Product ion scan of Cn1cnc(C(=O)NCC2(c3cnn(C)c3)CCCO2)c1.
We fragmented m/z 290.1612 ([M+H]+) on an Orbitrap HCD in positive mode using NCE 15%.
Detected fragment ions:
126.0662:82;127.0502:12;165.1023:90;190.0976:4;208.1082:100;290.1614:19
